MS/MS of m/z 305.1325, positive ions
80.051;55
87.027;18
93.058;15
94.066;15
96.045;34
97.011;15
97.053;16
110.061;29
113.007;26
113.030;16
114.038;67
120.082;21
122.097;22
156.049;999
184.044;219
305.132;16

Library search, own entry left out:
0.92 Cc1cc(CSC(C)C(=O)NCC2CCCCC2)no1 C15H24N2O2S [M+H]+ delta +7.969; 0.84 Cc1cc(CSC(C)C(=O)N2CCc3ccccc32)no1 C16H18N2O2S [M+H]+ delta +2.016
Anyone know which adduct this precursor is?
[M+H]+
Neutral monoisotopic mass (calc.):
304.1245
Which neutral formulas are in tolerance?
C11H23F3N2S2 (-0.8 ppm), C16H20N2O2S (+2.2 ppm), C9H23ClFN4O2P (+6.9 ppm); 42 CHNOPSFCl formulas within 10 ppm
Formula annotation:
C16H20N2O2S
The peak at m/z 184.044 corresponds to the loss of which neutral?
C8H11N
Note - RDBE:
8
Predicted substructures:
amide, thioether, benzene ring
Propose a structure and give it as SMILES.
c1(N(CC)C(=O)C(C)SCc2cc(C)on2)ccccc1
Which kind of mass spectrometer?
Bruker timsTOF Pro 2
Energy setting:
20/40/60 eV combined
CCS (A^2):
169.0
